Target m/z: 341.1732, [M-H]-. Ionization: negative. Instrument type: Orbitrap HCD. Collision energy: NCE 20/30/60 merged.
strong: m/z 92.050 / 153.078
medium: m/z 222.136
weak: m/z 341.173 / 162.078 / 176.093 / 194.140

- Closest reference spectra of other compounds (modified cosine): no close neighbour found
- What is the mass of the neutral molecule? 342.1804
- Proposed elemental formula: C17H22N6O2
- What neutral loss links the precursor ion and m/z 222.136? C7H5NO
- Rings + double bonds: 10
- In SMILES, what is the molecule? CN(C)c1nc(N2CCOCC2)ncc1NC(=O)Nc1ccccc1
